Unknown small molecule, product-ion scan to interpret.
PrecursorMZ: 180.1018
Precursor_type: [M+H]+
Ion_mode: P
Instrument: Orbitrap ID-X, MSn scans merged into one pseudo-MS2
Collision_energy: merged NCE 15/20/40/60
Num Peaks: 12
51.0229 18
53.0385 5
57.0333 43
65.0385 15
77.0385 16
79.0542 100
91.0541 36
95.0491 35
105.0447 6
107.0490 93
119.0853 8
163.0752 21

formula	C10H13NO2
smiles	CC(C(=O)O)C(N)c1ccccc1
